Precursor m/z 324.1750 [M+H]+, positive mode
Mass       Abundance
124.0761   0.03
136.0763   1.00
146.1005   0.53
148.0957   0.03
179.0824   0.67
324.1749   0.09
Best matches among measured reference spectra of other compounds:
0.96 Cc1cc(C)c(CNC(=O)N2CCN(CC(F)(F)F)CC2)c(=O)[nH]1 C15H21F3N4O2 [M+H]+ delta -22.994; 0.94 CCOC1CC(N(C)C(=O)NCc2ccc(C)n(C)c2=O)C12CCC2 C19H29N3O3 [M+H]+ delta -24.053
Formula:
C16H25N3O2S
Peak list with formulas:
179.0824 C9H11N2O2+; 146.1005 C7H16NS+; 136.0763 C8H10NO+
Structure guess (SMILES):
Cc1cc(C)c(CNC(=O)N2CCSC(C(C)C)C2)c(=O)[nH]1
Instrument:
Bruker timsTOF Pro 2
Which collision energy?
20 eV
CCS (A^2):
180.4
